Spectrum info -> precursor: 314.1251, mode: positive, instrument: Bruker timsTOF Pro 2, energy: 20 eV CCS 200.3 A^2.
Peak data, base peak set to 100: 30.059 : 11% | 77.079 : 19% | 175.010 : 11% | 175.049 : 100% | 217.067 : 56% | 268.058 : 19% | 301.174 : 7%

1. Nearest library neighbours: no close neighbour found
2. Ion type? [M+H]+
3. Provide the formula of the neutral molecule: C15H15N5O3
4. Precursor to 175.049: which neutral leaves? C6H9N3O
5. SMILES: Cc1cc(NC(=O)CCn2c(=O)[nH]c(=O)c3ccccc32)[nH]n1
